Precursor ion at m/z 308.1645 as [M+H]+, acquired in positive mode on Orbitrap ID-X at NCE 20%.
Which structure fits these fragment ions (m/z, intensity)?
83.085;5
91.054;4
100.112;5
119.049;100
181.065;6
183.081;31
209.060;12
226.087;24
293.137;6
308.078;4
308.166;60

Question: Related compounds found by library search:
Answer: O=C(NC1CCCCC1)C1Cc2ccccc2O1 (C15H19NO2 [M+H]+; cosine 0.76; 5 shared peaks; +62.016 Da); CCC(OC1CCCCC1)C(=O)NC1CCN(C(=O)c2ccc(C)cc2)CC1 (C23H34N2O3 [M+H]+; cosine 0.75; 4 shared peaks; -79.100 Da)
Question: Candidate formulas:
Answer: C20H21NO2 (0.0 ppm), C7H20F3N7O3 (-2.4 ppm), C17H22FNO3 (-3.7 ppm); 13 CHNOPSFCl formulas within 5 ppm
Question: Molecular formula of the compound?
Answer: C20H21NO2
Question: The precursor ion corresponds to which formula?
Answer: C20H22NO2+
Question: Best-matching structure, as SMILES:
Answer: c1cc2occ(CC(=O)NC3CCCCC3)c2c2ccccc12
